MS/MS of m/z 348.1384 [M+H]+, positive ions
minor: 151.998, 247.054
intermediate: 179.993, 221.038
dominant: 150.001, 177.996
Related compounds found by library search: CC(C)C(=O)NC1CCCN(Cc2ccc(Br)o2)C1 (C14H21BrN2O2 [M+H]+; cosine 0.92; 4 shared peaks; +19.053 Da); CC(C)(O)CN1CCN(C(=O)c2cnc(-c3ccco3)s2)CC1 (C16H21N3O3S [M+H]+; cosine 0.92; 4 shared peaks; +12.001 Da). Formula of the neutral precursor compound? C17H21N3O3S. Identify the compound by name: 2-{4-[2-(furan-2-yl)-1,3-thiazole-5-carbonyl]piperazin-1-yl}cyclopentan-1-ol. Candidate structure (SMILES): O=C(c1cnc(-c2ccco2)s1)N1CCN(C2CCCC2O)CC1. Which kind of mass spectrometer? Bruker timsTOF Pro 2. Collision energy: 40 eV. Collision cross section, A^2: 188.1.
